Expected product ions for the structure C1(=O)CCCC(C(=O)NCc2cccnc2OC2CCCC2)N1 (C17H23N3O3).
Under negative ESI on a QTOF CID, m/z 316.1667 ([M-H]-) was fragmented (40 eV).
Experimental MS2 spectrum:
248.104(30)
141.068(1000)
132.033(26)
123.056(314)
121.040(173)
119.024(22)
96.045(109)
94.030(238)
CCS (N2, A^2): 185.7
